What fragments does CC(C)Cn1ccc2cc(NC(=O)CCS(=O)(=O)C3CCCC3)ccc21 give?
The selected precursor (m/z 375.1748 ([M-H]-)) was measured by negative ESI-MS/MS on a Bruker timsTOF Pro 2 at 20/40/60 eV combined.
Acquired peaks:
[63.962, 22] O2S-,[123.082, 12],[133.033, 100] C5H9O2S-,[187.044, 4] C8H11O3S-,[307.111, 3] C15H19N2O3S-
[375.175, 89] C20H27N2O3S-
Ion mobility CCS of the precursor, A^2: 197.8
